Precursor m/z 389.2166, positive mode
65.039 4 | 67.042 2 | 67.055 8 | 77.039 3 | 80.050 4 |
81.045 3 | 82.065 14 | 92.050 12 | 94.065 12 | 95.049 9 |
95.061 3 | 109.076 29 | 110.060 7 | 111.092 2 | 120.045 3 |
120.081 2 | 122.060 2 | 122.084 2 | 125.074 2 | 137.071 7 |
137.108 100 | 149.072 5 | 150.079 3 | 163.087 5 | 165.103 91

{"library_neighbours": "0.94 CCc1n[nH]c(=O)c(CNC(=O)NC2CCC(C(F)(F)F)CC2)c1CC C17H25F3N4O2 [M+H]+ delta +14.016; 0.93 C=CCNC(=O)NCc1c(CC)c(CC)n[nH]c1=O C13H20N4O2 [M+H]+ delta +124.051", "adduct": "[M+H]+", "neutral_mass": "388.2086", "formula": "C18H27F3N4O2", "precursor_ion": "C18H28F3N4O2+", "smiles": "c1(=O)[nH]nc(CC)c(CC)c1CNC(=O)NC(C1CCCCC1)C(F)(F)F", "instrument": "Bruker timsTOF Pro 2", "collision_energy": "60 eV", "ccs": "195.2"}
